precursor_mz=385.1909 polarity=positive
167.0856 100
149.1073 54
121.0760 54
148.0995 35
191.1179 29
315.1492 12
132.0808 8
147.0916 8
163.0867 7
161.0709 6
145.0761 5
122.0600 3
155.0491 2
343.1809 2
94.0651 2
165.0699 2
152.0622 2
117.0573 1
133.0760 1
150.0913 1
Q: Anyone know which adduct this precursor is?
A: [M+H]+
Q: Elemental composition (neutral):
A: C25H24N2O2
Q: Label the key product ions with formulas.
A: 191.1179 C11H15N2O+, 167.0856 C13H11+, 149.1073 C9H13N2+, 148.0995 C9H12N2+, 121.0760 C7H9N2+
Q: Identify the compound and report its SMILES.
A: c1cc(-c2ccccc2)ccc1CC(=O)Nc1ccc2c(c1)CCCN2C(C)=O
Q: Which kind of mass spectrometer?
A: Orbitrap ID-X
Q: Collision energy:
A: 60% (normalized)
